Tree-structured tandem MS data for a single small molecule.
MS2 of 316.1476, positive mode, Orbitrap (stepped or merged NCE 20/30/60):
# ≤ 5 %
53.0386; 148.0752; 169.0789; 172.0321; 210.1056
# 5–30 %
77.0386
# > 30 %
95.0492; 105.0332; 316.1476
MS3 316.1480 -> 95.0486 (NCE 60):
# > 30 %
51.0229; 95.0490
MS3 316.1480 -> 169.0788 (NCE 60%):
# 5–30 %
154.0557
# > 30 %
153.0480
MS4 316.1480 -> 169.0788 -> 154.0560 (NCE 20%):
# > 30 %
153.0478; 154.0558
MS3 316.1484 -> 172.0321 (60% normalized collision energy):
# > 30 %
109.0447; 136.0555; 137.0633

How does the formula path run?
C17H22N3OS+ -(C9H9NO)-> C8H13N2S+ -(CH3)-> C7H10N2S+
{"adduct": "[M+H]+", "formula": "C17H21N3OS", "smiles": "CC(C)c1cnc(N2CCN(C(=O)c3ccccc3)CC2)s1", "name": "1-benzoyl-4-[5-(propan-2-yl)-1,3-thiazol-2-yl]piperazine"}
